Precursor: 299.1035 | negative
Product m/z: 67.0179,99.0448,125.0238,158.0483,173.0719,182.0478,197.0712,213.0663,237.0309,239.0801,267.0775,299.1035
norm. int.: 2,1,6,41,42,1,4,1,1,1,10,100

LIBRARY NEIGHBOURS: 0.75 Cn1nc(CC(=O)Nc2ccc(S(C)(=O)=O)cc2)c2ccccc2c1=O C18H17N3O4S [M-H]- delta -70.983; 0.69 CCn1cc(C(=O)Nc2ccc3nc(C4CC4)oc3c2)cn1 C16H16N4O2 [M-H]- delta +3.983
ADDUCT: [M-H]-
NEUTRAL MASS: 300.1110
CANDIDATE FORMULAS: C16H16N2O4 (-0.8 ppm), C12H12N8O2 (+8.2 ppm), C12H26ClO2PS (+9.4 ppm), C12H20N4OS2 (+9.7 ppm); 44 CHNOPSFCl formulas within 10 ppm
FORMULA: C16H16N2O4
NEUTRAL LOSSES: CH4O (methanol) to 267.0775
RDBE: 10
GROUPS: ester, amide, methoxy, benzene ring, pyridine
SMILES: C1(C(=O)OC)CC1C(=O)Nc1cccc2c(=O)n(C)ccc12
NAME: methyl 2-[(2-methyl-1-oxo-1,2-dihydroisoquinolin-5-yl)carbamoyl]cyclopropane-1-carboxylate
INSTRUMENT: Bruker timsTOF Pro 2
COLLISION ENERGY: 20/40/60 eV combined
CCS: 195.6
